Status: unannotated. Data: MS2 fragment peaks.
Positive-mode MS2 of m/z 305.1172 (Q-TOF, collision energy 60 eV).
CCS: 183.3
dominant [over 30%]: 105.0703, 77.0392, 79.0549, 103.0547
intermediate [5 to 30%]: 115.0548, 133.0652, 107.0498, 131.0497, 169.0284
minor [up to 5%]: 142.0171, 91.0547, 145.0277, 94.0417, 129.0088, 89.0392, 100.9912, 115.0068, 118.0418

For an [M+H]+ ion, the uncharged species has mass 305.1172 - 1.0073 = 304.1099 Da.
Elemental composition C15H17ClN4O (+2.7 ppm, RDBE 9), picked from 51 formulas within 10 ppm.
Assigned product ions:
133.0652 C9H9O+, loss of C6H9ClN4
115.0548 C9H7+, loss of C6H11ClN4O
107.0498 C7H7O+, loss of C8H11ClN4
105.0703 C8H9+, loss of C7H9ClN4O
103.0547 C8H7+, loss of C7H11ClN4O
79.0549 C6H7+, loss of C9H11ClN4O
77.0392 C6H5+, loss of C9H13ClN4O; phenyl
Possible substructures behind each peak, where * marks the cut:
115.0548 *c1ccc(C2CC2*)cc1
107.0498 *COc1ccc(*)cc1
79.0549 *c1ccc(*)cc1
77.0392 *c1ccc(*)cc1
Record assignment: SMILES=C1(c2ccc(OCC)cc2)CC1Nc1ncnc(N)c1Cl; formula=C15H17ClN4O
Alternative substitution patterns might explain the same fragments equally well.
